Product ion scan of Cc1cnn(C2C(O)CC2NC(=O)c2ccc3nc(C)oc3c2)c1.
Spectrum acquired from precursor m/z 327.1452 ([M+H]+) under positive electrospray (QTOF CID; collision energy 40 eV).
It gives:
strong (>30%): 160.0399
medium (5-30%): 104.0501 132.0450
weak (<5%): 77.0394 83.0609
CCS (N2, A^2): 181.2
